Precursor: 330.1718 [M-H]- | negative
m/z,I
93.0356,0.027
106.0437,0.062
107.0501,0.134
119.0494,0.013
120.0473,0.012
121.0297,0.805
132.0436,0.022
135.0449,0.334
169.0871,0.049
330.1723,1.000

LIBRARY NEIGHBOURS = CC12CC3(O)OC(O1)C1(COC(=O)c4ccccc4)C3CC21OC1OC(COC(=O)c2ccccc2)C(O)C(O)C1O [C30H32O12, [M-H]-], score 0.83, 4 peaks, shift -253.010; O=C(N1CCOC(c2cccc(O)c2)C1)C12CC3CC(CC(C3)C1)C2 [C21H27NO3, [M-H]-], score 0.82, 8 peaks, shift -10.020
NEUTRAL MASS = 331.1784
FORMULA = C19H25NO4
RDBE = 8
SMILES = O=C(N1CCOC(c2cccc(O)c2)C1)C1(C2CC2)CCOCC1
NAME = 3-[4-(4-cyclopropyloxane-4-carbonyl)morpholin-2-yl]phenol
INSTRUMENT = Bruker timsTOF Pro 2
COLLISION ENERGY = 40 eV
CCS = 186.7
